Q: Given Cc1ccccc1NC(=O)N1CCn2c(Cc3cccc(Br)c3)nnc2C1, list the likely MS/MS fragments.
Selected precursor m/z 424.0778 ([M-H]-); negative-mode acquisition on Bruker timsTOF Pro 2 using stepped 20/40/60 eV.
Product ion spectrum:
dominant, > 30 %	291.026
intermediate, 5–30 %	78.920, 248.991, 424.078
Collision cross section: 195.4
